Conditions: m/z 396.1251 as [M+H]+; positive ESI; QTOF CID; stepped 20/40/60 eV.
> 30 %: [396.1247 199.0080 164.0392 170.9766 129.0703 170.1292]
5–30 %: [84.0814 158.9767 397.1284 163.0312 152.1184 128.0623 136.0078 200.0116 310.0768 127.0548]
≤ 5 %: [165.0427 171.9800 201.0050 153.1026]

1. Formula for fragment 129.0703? C10H9+
2. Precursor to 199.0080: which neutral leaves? C9H15N3O2
3. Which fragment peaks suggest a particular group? 84.0814 = tetrahydropyridinium (piperidine type)
4. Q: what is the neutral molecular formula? C19H23Cl2N3O2
5. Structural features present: amide, urea, benzene ring, piperidine, aryl chloride
6. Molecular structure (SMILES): O=C1NCCN1C1CCCN(C(=O)C2(c3ccc(Cl)c(Cl)c3)CCC2)C1
